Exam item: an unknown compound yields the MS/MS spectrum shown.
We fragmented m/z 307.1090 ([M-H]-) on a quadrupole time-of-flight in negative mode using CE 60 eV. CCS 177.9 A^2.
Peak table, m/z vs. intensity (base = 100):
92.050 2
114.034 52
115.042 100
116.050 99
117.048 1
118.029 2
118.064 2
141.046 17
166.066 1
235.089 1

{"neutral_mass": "308.1161", "fragments": "141.046 C9H5N2-; 116.050 C8H6N-; 114.034 C8H4N-", "formula": "C18H16N2O3", "smiles": "C(=O)(Nc1ccc(CCC(=O)O)cc1)c1cccc2cc[nH]c12"}
